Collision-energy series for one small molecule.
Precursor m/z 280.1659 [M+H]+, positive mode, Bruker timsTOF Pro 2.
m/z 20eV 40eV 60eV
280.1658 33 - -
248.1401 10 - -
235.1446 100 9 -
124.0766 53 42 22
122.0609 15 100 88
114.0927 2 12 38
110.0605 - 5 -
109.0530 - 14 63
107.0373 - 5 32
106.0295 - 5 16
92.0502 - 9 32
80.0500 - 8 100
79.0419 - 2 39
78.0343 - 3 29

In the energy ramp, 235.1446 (C13H19N2O2+) starts as the base peak and 80.0500 (C5H6N+) ends as it.
fragments: 248.1401 C13H18N3O2+, 235.1446 C13H19N2O2+, 124.0766 C7H10NO+, 122.0609 C7H8NO+, 114.0927 C6H12NO+, 109.0530 C6H7NO+, 107.0373 C6H5NO+, 106.0295 C6H4NO+
formula: C14H21N3O3
smiles: c1c(CN2CCCC2(COC)C(N)=O)cncc1OC
